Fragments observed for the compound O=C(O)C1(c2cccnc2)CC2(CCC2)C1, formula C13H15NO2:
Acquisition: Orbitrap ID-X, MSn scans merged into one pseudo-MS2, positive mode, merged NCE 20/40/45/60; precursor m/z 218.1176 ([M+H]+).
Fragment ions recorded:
51.0229(33) C4H3+ | 65.0385(2) C5H5+ | 77.0385(9) C6H5+
78.0337(9) C5H4N+ | 79.0541(3) C6H7+ | 80.0493(4) C5H6N+
94.0650(5) C6H8N+ | 95.0490(6) C6H7O+ | 96.0443(8)
104.0493(57) C7H6N+ | 105.0572(3) C7H7N+ | 106.0650(40) C7H8N+
120.0443(4) C7H6NO+ | 122.0599(5) C7H8NO+ | 132.0443(3) C8H6NO+
144.0807(6) C10H10N+ | 150.0548(100) C8H8NO2+ | 190.0861(5) C11H12NO2+
218.1174(46) C13H16NO2+
